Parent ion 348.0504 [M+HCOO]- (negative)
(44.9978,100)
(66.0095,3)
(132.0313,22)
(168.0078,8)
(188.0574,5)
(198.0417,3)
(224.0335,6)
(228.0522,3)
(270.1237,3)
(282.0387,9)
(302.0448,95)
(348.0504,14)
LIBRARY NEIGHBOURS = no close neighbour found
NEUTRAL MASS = 303.0534
FORMULA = C10H11ClFN5O3
NEUTRAL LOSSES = CH2O2 (formic acid from the adduct) to 302.0448
RDBE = 7
CLASS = Purine 2-deoxyribonucleosides
SMILES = Nc1nc(Cl)nc2c1ncn2C1OC(CO)C(O)C1F
NAME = Clofarabine
INSTRUMENT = Orbitrap ID-X
COLLISION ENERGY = stepped or merged NCE 15/20/60
